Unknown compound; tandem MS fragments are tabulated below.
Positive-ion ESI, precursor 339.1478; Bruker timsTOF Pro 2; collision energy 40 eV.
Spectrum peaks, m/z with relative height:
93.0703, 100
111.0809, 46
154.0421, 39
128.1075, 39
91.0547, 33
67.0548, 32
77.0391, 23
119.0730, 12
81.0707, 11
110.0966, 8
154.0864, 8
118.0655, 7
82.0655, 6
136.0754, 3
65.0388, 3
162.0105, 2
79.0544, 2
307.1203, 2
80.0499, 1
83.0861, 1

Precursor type [M+H]+; M(neutral) = 339.1478 - 1.0073 = 338.1405 Da.
Elemental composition C17H23ClN2O3 (+2.4 ppm, RDBE 7), picked from 54 formulas within 10 ppm.
Formulas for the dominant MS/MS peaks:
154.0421 C8H9ClN+, loss of C9H15NO3
128.1075 C7H14NO+, loss of C10H10ClNO2
111.0809 C7H11O+, loss of C10H13ClN2O2
93.0703 C7H9+, loss of C10H15ClN2O3
91.0547 C7H7+, loss of C10H17ClN2O3; benzyl/tropylium
Best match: COC(CNC(=O)N1C2CCC1C(CO)C2)c1cccc(Cl)c1 [C17H23ClN2O3]
